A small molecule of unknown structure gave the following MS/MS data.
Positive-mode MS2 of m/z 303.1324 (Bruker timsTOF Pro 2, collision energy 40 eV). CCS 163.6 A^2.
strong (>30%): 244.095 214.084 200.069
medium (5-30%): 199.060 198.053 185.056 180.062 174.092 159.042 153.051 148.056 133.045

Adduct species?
[M+H]+
Give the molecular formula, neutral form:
C14H17F3N2O2
Canonical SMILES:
FC(F)(F)c1ccccc1C1CN(CC(=O)NC)CCO1
